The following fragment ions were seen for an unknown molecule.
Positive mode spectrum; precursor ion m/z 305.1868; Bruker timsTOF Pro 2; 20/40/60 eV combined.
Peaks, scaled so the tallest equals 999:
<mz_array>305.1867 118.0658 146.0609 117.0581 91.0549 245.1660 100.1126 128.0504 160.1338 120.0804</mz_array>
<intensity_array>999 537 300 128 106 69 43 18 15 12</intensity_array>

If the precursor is [M+H]+, then M = 305.1868 - 1.0073 = 304.1795 Da.
Within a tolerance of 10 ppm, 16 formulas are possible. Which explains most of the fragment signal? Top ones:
C17H24N2O3 +2.7 ppm, 99%
C15H21FN6 -5.4 ppm, 68%
C11H25N6O2P +6.1 ppm, 29%
C10H21FN8O2 +7.8 ppm, 29%
C12H22F2N6O -9.2 ppm, 28%
Second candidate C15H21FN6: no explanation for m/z 146.0609. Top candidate C17H24N2O3: C9H8NO+.
Top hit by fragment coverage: C17H24N2O3 [+2.7 ppm, RDBE 7]
Top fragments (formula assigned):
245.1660 C15H21N2O+, loss of C2H4O2
146.0609 C9H8NO+, loss of C8H17NO2
118.0658 C8H8N+, loss of C9H17NO3
117.0581 C8H7N+, loss of C9H18NO3
100.1126 C6H14N+, loss of C11H11NO3
91.0549 C7H7+, loss of C10H18N2O3
Explained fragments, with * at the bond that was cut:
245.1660 *C(NC(=O)C1CC1c1cccnc1)C(CC)CC
146.0609 *C(=O)C1CC1c1cccnc1
118.0658 *C1CC1c1cccnc1
117.0581 *C1CC1c1cccnc1
Verdict: CCC(CC)C(NC(=O)C1CC1c1cccnc1)C(=O)OC (formula C17H24N2O3).
